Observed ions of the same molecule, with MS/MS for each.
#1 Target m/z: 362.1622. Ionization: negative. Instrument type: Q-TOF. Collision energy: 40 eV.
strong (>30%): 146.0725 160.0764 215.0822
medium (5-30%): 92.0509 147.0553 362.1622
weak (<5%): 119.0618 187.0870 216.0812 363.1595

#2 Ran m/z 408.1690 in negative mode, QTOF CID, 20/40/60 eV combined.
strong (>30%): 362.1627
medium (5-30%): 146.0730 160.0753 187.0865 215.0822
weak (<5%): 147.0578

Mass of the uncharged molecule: 363.1695 from 362.1622 as [M-H]-, 363.1708 from 408.1690 as [M+HCOO]-.
Which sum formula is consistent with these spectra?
C20H21N5O2
Major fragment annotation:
from the [M+HCOO]- precursor, 362.1627 C20H20N5O2-, 215.0822 C12H11N2O2-, 187.0865 C11H11N2O-, 160.0753 C10H10NO-, 146.0730 C8H8N3-
Which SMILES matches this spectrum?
Cc1nn(C)c2ncc(C(=O)NCc3cccc(NC(=O)C4CC4)c3)cc12
